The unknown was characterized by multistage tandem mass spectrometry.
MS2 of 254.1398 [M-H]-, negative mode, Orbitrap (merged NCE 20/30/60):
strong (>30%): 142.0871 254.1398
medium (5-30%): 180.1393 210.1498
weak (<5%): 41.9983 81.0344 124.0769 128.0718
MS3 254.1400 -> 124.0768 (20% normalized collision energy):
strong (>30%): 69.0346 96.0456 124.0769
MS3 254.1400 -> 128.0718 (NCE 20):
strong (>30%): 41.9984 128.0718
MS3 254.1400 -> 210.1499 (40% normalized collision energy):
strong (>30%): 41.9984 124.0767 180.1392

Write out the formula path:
C13H20NO4- -(C6H10O3)-> C7H10NO-
C13H20NO4- -(C7H10O2)-> C6H10NO2-
C13H20NO4- -(CO2)-> C12H20NO2-
FORMULA	C13H21NO4
SMILES	N1(C(=O)CC2CCCO2)CCC(CC(=O)O)CC1
NAME	2-{1-[2-(oxolan-2-yl)acetyl]piperidin-4-yl}acetic acid
